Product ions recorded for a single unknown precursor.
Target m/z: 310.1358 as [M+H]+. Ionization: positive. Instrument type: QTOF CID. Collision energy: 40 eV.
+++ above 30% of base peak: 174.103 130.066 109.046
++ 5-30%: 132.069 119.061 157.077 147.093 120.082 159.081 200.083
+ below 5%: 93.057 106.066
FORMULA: C18H16FN3O
SMILES: Cc1cnn(-c2ccccc2)c1NC(=O)Cc1cccc(F)c1
NAME: 2-(3-fluorophenyl)-N-(4-methyl-1-phenyl-1H-pyrazol-5-yl)acetamide
